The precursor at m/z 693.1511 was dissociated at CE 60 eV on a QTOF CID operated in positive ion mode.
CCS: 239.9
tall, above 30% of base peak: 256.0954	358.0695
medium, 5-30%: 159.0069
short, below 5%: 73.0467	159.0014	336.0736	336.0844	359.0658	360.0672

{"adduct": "[2M+Na]+", "formula": "C14H16F3NO3S", "groups": "amide, sulfone, benzene ring, aryl fluoride", "smiles": "CC(CS(C)(=O)=O)N(C(=O)c1cc(F)c(F)c(F)c1)C1CC1"}
